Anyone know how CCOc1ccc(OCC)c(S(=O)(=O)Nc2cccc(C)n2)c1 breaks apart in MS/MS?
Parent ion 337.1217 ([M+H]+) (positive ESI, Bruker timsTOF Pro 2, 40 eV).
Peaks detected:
{77.0386, 16}|{79.0544, 14}|{80.0506, 12}|{81.0573, 13}|{81.0700, 42}|{91.0545, 37}|{108.0685, 62}|{109.0288, 36}|{109.0652, 39}|{109.0762, 15}|{110.0363, 17}|{119.0496, 22}|{125.0238, 25}|{129.0009, 18}|{137.0604, 100}|{156.9962, 46}
Ion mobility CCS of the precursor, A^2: 176.9
